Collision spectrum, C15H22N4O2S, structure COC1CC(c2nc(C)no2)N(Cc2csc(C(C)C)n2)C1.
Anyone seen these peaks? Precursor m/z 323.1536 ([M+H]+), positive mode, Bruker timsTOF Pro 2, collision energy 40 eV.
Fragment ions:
s over 30%: 140.0536 [C7H10NS+]. m 5 to 30%: 70.9952 207.0953 [C11H15N2S+] 142.0496. w up to 5%: 203.0278 239.1214 [C12H19N2OS+] 177.0483 [C9H9N2S+].
